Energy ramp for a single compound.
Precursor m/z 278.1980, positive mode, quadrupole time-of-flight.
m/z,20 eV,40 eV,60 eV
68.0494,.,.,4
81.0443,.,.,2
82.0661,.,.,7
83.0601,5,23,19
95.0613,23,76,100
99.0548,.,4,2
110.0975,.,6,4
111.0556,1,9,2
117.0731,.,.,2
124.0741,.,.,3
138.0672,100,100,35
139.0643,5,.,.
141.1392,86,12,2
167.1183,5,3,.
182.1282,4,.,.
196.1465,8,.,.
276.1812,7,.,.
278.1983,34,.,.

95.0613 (C5H7N2+) becomes the base peak at high energy, while 138.0672 (C6H8N3O+) holds that role at low energy.
Q: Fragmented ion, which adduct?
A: [M+H]+
Q: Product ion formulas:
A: 141.1392 C8H17N2+; 138.0672 C6H8N3O+; 95.0613 C5H7N2+; 83.0601 C4H7N2+
Q: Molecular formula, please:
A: C14H23N5O
Q: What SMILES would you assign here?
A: Cn1cncc1CNC(=O)N1CCCC2CN(C)CC21
